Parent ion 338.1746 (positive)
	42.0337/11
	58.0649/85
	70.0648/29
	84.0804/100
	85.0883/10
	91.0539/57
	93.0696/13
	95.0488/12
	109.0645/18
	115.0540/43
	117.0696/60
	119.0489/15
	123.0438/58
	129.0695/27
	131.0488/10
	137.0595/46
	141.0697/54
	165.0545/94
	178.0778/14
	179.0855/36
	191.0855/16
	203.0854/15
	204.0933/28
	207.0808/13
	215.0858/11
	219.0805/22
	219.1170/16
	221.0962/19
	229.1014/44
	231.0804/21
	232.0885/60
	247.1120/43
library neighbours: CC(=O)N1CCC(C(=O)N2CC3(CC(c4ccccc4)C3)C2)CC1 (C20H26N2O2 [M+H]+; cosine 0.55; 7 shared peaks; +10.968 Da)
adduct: [M+H]+
formula: C21H23NO3
groups: carboxylic acid; tertiary amine; benzene ring
name: Olopatadine
smiles: CN(C)CCC=C1c2ccccc2COc2ccc(CC(=O)O)cc21
instrument: Orbitrap ID-X
collision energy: NCE 60
